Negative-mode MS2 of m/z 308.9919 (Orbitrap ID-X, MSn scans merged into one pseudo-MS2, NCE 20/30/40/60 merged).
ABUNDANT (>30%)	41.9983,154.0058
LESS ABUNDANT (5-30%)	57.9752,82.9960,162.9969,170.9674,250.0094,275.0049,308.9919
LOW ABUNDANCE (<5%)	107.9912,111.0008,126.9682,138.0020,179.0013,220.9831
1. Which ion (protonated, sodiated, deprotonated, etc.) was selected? [M-H]-
2. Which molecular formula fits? C13H11ClN2OS2
3. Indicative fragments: 41.9983 = cyanate
4. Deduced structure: O=C(NC(=S)NCc1cccs1)c1ccc(Cl)cc1
